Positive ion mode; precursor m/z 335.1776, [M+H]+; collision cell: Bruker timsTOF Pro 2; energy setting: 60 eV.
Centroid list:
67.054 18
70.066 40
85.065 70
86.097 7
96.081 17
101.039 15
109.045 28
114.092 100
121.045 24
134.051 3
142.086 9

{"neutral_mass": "334.1693", "precursor_ion": "C18H24FN2O3+", "formula": "C18H23FN2O3", "groups": "amide; lactam; alcohol; benzene ring; aryl fluoride", "smiles": "O=C(CN1CCCCC(O)C1=O)NCC1(c2ccc(F)cc2)CC1"}
